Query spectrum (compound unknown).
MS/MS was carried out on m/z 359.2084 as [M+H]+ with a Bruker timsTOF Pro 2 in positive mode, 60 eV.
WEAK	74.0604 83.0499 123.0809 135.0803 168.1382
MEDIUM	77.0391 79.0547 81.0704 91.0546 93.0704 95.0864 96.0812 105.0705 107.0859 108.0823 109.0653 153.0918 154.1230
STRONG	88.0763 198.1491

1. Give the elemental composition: C19H26N4O3
2. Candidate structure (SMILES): Cc1ccnc(-c2noc(CN3CC4(CCOCC4)CCC3CO)n2)c1
